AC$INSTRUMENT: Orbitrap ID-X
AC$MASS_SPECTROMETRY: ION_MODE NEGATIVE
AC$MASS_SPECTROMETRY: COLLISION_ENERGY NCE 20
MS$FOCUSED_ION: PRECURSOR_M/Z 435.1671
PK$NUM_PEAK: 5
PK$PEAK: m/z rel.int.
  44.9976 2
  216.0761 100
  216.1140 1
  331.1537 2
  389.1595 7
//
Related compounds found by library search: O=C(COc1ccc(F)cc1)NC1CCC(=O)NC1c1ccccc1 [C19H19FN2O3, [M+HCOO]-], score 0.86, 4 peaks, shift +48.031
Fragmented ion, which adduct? [M+HCOO]-
Theoretical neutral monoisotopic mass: 390.1692
Formulas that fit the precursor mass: C22H22N4O3 (-0.8 ppm), C18H26F3N2O2P (+1.3 ppm), C16H27ClF4N2O2 (-2.1 ppm), C12H28FN4O7P (+2.4 ppm), C20H27N2O4P (-5.0 ppm); 55 CHNOPSFCl formulas within 5 ppm
What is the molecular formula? C22H22N4O3
Assigned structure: COCc1cc(=O)n(CC(=O)Nc2ccc3c(c2)CCC3)c(-c2ccncc2)n1
